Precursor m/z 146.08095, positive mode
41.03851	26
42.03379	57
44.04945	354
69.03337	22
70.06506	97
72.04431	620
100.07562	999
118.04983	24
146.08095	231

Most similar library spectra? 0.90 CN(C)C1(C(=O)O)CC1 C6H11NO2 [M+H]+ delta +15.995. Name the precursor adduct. [M+H]+. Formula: C6H11NO3. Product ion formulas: 100.07562 C5H10NO+; 72.04431 C3H6NO+; 44.04945 C2H6N+. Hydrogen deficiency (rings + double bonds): 2. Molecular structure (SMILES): CNC1(C(=O)O)CCOC1. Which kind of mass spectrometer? Orbitrap ID-X, MSn scans merged into one pseudo-MS2. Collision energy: NCE 20/30/40/60 merged.
